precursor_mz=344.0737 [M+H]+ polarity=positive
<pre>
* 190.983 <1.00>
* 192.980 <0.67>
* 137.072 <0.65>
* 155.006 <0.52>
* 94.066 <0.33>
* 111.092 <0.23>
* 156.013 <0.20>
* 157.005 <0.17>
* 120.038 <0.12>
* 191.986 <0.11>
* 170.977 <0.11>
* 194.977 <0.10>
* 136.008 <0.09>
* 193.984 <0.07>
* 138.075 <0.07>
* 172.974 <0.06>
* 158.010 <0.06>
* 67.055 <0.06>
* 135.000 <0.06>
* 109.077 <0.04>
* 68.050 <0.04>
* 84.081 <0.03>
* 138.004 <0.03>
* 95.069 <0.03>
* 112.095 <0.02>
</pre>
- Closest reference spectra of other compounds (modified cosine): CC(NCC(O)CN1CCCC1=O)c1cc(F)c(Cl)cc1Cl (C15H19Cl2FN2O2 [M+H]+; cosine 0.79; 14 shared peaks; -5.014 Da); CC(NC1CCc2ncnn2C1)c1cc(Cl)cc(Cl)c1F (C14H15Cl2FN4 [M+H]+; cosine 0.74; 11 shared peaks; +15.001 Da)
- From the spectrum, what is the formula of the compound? C15H16Cl2FN3O
- Which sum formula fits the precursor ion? C15H17Cl2FN3O+
- What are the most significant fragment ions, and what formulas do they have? 190.983 C8H6Cl2F+; 155.006 C8H5ClF+; 137.072 C7H9N2O+
- Motif-indicating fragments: 84.081 = tetrahydropyridinium (piperidine type)
- Putative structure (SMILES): CC(NC(=O)N1CCC(C#N)CC1)c1cc(F)c(Cl)cc1Cl
- MS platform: Bruker timsTOF Pro 2
- CE: 40 eV
- Collision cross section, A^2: 178.2
